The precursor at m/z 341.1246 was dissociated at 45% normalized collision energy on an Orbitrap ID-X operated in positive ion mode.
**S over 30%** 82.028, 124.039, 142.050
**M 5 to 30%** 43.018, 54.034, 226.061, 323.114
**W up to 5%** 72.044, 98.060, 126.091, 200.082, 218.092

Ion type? [M+H]+. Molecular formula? C17H16N4O4. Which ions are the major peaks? 323.114 C17H15N4O3+, 226.061 C12H8N3O2+, 200.082 C11H10N3O+, 124.039 C6H6NO2+, 98.060 C5H8NO+, 82.028 C4H4NO+, 54.034 C3H4N+. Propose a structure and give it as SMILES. c1(-n2ncc(C(=O)O)c2C)cccc(NC(=O)c2c(C)noc2C)c1.
